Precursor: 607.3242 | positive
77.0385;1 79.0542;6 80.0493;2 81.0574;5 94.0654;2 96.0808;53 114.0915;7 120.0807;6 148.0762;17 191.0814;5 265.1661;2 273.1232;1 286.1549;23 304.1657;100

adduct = [2M+H]+
neutral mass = 303.1583
formula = C16H21N3O3
groups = amide, alcohol, urea, benzene ring
smiles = CNC(=O)c1ccc(CNC(=O)N2CC(O)(C3CC3)C2)cc1
instrument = Bruker timsTOF Pro 2
collision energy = stepped 20/40/60 eV
ccs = 242.6
